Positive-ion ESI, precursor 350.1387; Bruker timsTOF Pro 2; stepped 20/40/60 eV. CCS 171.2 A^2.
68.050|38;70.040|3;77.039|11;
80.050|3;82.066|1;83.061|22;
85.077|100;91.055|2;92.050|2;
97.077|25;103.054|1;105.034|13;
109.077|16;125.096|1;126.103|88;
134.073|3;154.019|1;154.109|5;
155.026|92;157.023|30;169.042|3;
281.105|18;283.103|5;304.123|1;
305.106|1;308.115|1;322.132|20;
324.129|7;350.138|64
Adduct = [M+H]+
Candidate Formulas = C13H20F5NO4 (+0.5 ppm), C13H21ClFN5O3 (-0.8 ppm), C16H20ClN5O2 (+2.5 ppm), C22H20FNS (+3.9 ppm), C13H23F4NO3S (-5.9 ppm); 72 CHNOPSFCl formulas within 10 ppm
Formula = C16H20ClN5O2
Fragments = 155.026 C8H8ClO+; 85.077 C4H9N2+; 68.050 C4H6N+
Smiles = COc1ccc(CCC(=O)N2CC(N)C(n3ccnn3)C2)cc1Cl
